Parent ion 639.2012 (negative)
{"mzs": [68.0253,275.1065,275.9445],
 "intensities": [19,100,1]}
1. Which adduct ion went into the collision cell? [2M-H]-
2. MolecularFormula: C15H17ClN4O2
3. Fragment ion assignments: 275.1065 C14H16ClN4-, 68.0253 C2H2N3-
4. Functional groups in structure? carboxylic acid, tertiary amine, benzene ring, piperidine, aryl chloride
5. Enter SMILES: O=C(O)C(c1cccc(Cl)c1)N1CCCC(n2cncn2)C1
6. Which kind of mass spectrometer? Bruker timsTOF Pro 2
7. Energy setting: 40 eV
